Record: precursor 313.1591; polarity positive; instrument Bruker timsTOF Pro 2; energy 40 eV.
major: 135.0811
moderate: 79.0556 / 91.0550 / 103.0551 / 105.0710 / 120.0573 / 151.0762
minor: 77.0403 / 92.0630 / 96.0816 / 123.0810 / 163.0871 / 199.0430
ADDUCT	[M+H]+
FORMULA	C15H24N2O3S
SMILES	c1c(C)c(S(=O)(=O)N2CCC(CN)CC2)cc(C)c1OC
